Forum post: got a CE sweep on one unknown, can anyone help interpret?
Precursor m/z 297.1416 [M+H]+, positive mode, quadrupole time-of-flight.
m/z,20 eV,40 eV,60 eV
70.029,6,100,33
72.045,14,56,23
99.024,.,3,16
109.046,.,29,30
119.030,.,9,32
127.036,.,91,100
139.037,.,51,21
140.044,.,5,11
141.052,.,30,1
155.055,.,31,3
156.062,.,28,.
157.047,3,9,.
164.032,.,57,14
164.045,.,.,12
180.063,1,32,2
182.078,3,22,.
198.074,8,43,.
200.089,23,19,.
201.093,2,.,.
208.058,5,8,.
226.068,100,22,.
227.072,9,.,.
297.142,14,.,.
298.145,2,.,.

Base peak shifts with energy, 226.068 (C11H10F2NO2+) first, then 127.036 (C7H5F2+) at the top of the ramp.
1. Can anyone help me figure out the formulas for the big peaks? 226.068 C11H10F2NO2+; 200.089 C10H12F2NO+; 198.074 C10H10F2NO+; 182.078 C10H10F2N+; 180.063 C10H8F2N+; 164.045 C10H6F2+; 164.032 C9H4F2N+; 156.062 C8H8F2N+
2. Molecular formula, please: C15H18F2N2O2
3. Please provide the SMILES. CC1CC1NC(=O)N1CCOC(c2ccc(F)c(F)c2)C1
